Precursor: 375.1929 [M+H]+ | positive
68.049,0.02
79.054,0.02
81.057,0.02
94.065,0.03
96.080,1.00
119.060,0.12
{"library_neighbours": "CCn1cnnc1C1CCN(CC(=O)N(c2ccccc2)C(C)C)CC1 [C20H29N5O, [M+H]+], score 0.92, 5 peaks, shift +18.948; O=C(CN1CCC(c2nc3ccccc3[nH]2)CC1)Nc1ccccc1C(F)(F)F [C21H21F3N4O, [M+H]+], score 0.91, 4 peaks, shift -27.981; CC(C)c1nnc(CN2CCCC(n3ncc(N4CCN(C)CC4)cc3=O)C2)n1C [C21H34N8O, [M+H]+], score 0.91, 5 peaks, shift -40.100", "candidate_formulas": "C16H33F2O3PS (0.0 ppm), C21H22N6O (+0.3 ppm), C14H32Cl2N4O3 (+1.3 ppm), C15H29F3N2O3S (+1.4 ppm), C11H28F2N8S2 (+2.6 ppm); 39 CHNOPSFCl formulas within 5 ppm", "formula": "C21H22N6O", "fragments": "119.060 C7H7N2+, 96.080 C6H10N+", "smiles": "CN1CCC(NC(=O)Nc2ccc(C#N)cc2)CC1c1nc2ccccc2[nH]1", "name": "Glasdegib", "instrument": "Orbitrap ID-X", "collision_energy": "NCE 60%"}
